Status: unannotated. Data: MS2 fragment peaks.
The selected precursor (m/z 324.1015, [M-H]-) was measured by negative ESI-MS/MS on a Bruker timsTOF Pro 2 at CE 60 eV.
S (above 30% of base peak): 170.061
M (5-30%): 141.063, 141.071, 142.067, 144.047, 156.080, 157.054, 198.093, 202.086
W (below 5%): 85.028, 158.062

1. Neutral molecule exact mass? 325.1081
2. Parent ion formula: C16H19ClNO4-
3. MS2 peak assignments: 198.093 C13H12NO-; 170.061 C11H8NO-; 157.054 C10H7NO-; 144.047 C9H6NO-; 141.071 C11H9-; 85.028 C4H5O2-
4. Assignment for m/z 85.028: C4H5O2-
5. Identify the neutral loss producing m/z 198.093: C3H7ClO3
6. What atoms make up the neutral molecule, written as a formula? C16H20ClNO4
7. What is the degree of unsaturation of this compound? 7
8. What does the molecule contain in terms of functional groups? carboxylic acid, amide, benzene ring, aryl chloride
9. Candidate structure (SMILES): CCC(NC(=O)C1(c2ccccc2Cl)CCOCC1)C(=O)O
